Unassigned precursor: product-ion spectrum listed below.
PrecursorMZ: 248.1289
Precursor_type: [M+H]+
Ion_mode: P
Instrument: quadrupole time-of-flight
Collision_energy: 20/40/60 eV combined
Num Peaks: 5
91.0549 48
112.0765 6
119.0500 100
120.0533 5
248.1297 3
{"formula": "C14H17NO3", "smiles": "Cc1ccc(C(=O)NC2CCC(C(=O)O)C2)cc1", "name": "3-(4-methylbenzamido)cyclopentane-1-carboxylic acid"}
